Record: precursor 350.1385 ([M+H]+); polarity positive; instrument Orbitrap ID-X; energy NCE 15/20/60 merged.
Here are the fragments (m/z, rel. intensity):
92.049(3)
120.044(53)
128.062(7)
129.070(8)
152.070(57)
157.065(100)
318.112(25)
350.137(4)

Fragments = 157.065 C11H9O+, 152.070 C8H10NO2+, 120.044 C7H6NO+
Formula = C21H19NO4
Groups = ester; amide; methoxy; benzene ring; furan
Smiles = O=C(OC)c1ccccc1NC(=O)CCc1ccc(-c2ccccc2)o1
